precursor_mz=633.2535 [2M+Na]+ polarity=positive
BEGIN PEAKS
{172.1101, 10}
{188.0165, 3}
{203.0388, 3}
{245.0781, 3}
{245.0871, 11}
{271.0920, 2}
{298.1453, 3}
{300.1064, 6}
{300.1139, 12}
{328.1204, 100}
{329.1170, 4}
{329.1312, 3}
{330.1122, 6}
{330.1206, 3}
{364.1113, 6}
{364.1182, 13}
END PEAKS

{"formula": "C14H19N5OS", "fragments": "328.1204 C14H19N5NaOS+, 172.1101 C10H15NNa+", "groups": "amide; thioether; benzene ring", "smiles": "CCC(C)c1ccccc1NC(=O)CSc1nnnn1C", "instrument": "Bruker timsTOF Pro 2", "collision_energy": "40 eV", "ccs": "243.5"}
